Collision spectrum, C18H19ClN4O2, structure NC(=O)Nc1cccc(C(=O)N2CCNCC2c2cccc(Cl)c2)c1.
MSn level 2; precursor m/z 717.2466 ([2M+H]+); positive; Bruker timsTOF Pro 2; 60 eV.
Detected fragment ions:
Mid [5-30%] | 146.024 [C8H4NO2+]; 342.101 [C18H17ClN3O2+]
High [>30%] | 163.051 [C8H7N2O2+]; 189.066 [C10H9N2O2+]; 206.093 [C10H12N3O2+]
